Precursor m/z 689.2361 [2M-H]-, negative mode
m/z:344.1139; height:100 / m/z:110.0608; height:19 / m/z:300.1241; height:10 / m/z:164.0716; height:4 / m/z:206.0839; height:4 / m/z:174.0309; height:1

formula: C18H19NO6
fragments: 344.1139 C18H18NO6-; 300.1241 C17H18NO4-; 206.0839 C11H12NO3-; 164.0716 C9H10NO2-; 110.0608 C6H8NO-
smiles: COc1ccc2c(c1)OCC(C(=O)NCc1cc(C(=O)O)c(C)o1)C2
name: 5-{[(7-methoxy-3,4-dihydro-2H-1-benzopyran-3-yl)formamido]methyl}-2-methylfuran-3-carboxylic acid
instrument: Bruker timsTOF Pro 2
collision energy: 40 eV
ccs: 255.7
